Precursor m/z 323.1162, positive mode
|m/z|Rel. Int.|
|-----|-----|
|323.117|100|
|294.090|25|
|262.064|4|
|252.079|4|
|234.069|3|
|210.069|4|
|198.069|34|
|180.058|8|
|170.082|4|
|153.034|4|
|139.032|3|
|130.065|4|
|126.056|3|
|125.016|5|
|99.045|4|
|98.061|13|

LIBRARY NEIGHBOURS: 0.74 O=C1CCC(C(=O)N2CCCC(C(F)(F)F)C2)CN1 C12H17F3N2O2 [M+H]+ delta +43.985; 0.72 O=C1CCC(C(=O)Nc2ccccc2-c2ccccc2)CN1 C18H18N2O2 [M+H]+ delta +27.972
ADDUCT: [M+H]+
FORMULA: C16H19ClN2O3
PRECURSOR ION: C16H20ClN2O3+
DIAGNOSTIC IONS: 125.016 = chlorobenzyl
SMILES: O=C1CCC(C(=O)N2CCOC(c3ccc(Cl)cc3)C2)CN1
NAME: 5-[(2S)-2-(4-chlorophenyl)morpholine-4-carbonyl]piperidin-2-one
INSTRUMENT: Bruker timsTOF Pro 2
COLLISION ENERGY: 20/40/60 eV combined
CCS: 180.4
